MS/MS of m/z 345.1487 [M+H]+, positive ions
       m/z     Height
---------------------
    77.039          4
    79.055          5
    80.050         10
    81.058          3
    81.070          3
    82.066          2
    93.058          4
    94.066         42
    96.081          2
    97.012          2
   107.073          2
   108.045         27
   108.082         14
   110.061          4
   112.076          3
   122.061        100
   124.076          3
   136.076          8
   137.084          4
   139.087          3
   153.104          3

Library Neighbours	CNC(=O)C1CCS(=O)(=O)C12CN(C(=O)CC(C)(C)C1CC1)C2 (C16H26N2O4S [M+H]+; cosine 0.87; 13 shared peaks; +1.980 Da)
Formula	C15H24N2O5S
Fragments	122.061 C7H8NO+; 108.045 C6H6NO+; 94.066 C6H8N+
Groups	amide, sulfone, alcohol
Smiles	CNC(=O)C1CCS(=O)(=O)C12CN(C(=O)C1(O)CC(C)(C)C1)C2
Instrument	Bruker timsTOF Pro 2
Collision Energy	60 eV
Ccs	179.7
